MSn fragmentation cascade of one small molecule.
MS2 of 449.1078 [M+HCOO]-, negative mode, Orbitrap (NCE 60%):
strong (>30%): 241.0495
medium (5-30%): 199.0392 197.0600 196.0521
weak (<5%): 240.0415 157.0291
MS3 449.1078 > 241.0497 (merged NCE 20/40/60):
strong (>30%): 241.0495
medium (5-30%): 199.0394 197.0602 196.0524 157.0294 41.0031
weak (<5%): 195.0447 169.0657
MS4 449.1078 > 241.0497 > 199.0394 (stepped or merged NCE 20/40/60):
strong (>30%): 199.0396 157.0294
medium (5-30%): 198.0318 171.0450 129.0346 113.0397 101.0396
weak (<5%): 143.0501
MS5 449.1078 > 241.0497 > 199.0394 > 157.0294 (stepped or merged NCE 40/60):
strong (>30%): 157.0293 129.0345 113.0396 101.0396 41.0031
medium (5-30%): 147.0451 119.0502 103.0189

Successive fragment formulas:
C21H21O11- -(C7H12O7)-> C14H9O4- -(C2H2O)-> C12H7O3- -(C2H2O)-> C10H5O2-
Question: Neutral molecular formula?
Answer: C20H20O9
Question: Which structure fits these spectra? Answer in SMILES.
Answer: OCC1OC(Oc2cc(O)cc(-c3cc4ccc(O)cc4o3)c2)C(O)C(O)C1O
Question: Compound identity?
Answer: MMGP
Question: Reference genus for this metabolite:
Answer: Morus
